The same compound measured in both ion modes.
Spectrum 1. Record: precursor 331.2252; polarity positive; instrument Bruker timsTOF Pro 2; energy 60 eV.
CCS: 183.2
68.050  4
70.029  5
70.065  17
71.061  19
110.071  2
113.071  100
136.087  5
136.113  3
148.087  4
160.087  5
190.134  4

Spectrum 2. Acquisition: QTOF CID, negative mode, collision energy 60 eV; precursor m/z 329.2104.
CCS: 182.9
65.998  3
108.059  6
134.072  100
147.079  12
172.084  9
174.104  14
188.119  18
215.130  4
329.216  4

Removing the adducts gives 330.2179 from 331.2252 as [M+H]+; 330.2177 from 329.2104 as [M-H]-.
1. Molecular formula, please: C17H26N6O
2. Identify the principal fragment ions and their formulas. from the [M+H]+ precursor, 160.087 C9H10N3+; 113.071 C5H9N2O+; 71.061 C3H7N2+; 70.065 C4H8N+; 70.029 C3H4NO+
3. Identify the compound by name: 1-{2-[(3R,4R)-3-cyclopropyl-4-(3-cyclopropyl-1H-1,2,4-triazol-5-yl)pyrrolidin-1-yl]ethyl}imidazolidin-2-one
4. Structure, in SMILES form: O=C1NCCN1CCN1CC(c2nc(C3CC3)n[nH]2)C(C2CC2)C1
